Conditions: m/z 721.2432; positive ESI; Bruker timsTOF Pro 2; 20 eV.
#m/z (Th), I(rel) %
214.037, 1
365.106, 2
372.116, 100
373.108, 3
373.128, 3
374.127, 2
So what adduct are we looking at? [2M+Na]+
Neutral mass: 349.1272
Assigned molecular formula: C14H21F2N3O3S
Annotated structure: CC(C)(C)NS(=O)(=O)c1ccc(NC(=O)C(C)(C)C(F)F)nc1
